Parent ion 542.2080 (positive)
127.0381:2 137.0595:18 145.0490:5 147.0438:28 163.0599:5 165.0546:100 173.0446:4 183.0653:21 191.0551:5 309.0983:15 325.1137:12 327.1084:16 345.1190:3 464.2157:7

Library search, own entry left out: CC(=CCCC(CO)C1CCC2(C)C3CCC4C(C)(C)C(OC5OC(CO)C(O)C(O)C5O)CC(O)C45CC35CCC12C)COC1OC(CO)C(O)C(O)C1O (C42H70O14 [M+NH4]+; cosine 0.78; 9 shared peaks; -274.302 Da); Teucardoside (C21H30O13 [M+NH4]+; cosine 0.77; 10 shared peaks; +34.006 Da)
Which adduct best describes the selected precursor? [M+NH4]+
MolecularFormula: C21H32O15
Determine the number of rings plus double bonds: 6
Which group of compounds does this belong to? Organooxygen compounds
Anyone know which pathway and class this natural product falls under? Terpenoids > Monoterpenoids
Give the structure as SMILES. C12C(OC3OC(COC4OC(CO)C(O)C(O)C4O)C(O)C(O)C3O)OC=CC1C(O)C1OC12CO
Name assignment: Rehmannioside A
Instrument: Orbitrap ID-X
Collision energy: 15% (normalized)
